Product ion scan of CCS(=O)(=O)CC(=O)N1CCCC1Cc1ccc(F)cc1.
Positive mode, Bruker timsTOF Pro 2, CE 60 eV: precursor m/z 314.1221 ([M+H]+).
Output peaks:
83.030; 14 / 109.045; 100 = C7H6F+ / 112.076; 5 = C6H10NO+ / 115.055; 9 = C9H7+ / 133.045; 8 = C9H6F+ / 135.061; 11 = C9H8F+ / 146.053; 4 = C10H7F+ / 147.061; 6 = C10H8F+
Ion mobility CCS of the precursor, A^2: 166.7
